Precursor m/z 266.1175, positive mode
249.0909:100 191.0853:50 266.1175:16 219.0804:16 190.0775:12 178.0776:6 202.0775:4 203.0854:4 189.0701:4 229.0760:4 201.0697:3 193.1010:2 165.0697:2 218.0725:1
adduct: [M+H]+
formula: C17H15NO2
fragments: 249.0909 C17H13O2+; 219.0804 C16H11O+; 191.0853 C15H11+
neutral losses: H3N (ammonia) to 249.0909
class: Alkaloids and derivatives > Aporphines
groups: secondary amine; benzene ring
smiles: c1ccc2c(c1)CC1NCCc3cc4c(c-2c31)OCO4
name: Anonaine
reported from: Annona muricata, Annona glabra, Annona cherimola, Magnolia obovata, among others
instrument: Orbitrap ID-X
collision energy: NCE 15/20/60 merged
